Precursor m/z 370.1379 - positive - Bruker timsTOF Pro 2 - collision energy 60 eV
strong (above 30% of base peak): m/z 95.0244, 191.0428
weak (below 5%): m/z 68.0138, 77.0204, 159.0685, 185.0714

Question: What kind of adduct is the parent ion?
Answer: [M+H]+
Question: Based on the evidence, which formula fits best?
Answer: C17H18F3N3O3
Question: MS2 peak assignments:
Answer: 191.0428 C7H6F3N2O+; 95.0244 C4H3N2O+
Question: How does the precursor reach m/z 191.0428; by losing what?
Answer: C10H13NO2
Question: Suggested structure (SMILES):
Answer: O=C(c1cnn(CCC(F)(F)F)c1)N1CCOC(c2cccc(O)c2)C1
